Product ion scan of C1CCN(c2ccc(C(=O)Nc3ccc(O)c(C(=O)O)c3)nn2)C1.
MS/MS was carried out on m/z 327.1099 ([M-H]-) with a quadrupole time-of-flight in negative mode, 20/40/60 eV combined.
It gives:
327.1094:1.00 / 283.1193:0.57 / 134.0244:0.32 / 107.0376:0.17 / 134.0369:0.08 / 109.0402:0.08 / 136.0505:0.02
Ion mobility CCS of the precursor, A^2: 190.0
